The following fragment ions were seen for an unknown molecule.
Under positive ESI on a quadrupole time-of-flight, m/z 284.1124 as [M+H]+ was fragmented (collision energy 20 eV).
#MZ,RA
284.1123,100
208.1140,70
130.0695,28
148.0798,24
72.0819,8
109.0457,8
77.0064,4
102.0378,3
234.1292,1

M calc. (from [M+H]+): 284.1124 - 1.0073 = 283.1051 Da
Mass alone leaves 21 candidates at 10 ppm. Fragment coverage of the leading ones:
C11H19F2NO3S -0.9 ppm, 100%
C14H18FNO2S +3.2 ppm, 100%
C14H21NOS2 -4.7 ppm, 95%
C7H15F2N7OS +8.6 ppm, 100%
C9H16F3N5S -9.6 ppm, 99%
Explained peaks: C14H18FNO2S ties C11H19F2NO3S. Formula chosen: C14H18FNO2S (+3.2 ppm, RDBE 6).
Fragments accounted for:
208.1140 C12H15FNO+, loss of C2H4OS
148.0798 C6H14NOS+, loss of C8H5FO
130.0695 C6H12NS+, loss of C8H7FO2
109.0457 C7H6F+, loss of C7H13NO2S; fluorobenzyl
77.0064 C2H5OS+, loss of C12H14FNO
72.0819 C4H10N+, loss of C10H9FO2S
All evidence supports C14H18FNO2S with the connectivity CC1(C)CN(C(=O)Cc2cccc(F)c2)CCS1=O.
